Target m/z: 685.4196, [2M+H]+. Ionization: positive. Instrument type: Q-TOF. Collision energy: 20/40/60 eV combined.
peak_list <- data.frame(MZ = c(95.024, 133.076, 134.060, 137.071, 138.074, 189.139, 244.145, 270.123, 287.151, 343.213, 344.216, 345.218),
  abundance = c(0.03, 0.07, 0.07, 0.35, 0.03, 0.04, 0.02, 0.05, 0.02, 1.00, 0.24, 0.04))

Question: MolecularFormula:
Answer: C19H26N4O2
Question: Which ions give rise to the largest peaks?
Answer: 343.213 C19H27N4O2+; 270.123 C15H16N3O2+; 137.071 C7H9N2O+; 134.060 C8H8NO+; 133.076 C8H9N2+
Question: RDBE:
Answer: 9
Question: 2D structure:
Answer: CCC(C)NC(=O)c1ccc(NC(=O)c2ccn(C(C)C)n2)c(C)c1
Question: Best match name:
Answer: N-{4-[(butan-2-yl)carbamoyl]-2-methylphenyl}-1-(propan-2-yl)-1H-pyrazole-3-carboxamide
